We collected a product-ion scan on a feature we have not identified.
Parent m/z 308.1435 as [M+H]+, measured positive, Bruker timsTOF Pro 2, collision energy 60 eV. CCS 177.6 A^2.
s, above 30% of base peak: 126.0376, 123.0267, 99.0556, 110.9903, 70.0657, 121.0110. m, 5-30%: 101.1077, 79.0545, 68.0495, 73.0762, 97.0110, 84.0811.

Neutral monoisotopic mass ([M+H]+): 308.1435 - 1.0073 = 307.1362 Da
Exam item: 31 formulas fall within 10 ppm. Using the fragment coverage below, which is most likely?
C12H22FN3O3S -1.2 ppm, 92%
C15H21N3O2S +2.5 ppm, 100%
C10H22ClN7S +5.3 ppm, 76%
C8H18FN9OS +7.5 ppm, 100%
C10H19F2N7S -9.3 ppm, 74%
Tie-break: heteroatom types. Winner C15H21N3O2S (+2.5 ppm, RDBE 7); runner-up C8H18FN9OS needs more element kinds.
Interpretation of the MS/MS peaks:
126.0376 C6H8NS+, loss of C9H14N2O2
123.0267 C7H7S+, loss of C8H15N3O2
121.0110 C7H5S+, loss of C8H17N3O2
99.0556 C4H7N2O+, loss of C11H15NOS
70.0657 C4H8N+, loss of C11H14N2O2S; pyrrolinium (proline/pyrrolidine immonium)
These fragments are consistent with N,1-dimethyl-5-oxo-N-(pyrrolidin-3-yl)-2-(thiophen-2-yl)pyrrolidine-3-carboxamide, C15H21N3O2S (CN(C(=O)C1CC(=O)N(C)C1c1cccs1)C1CCNC1).
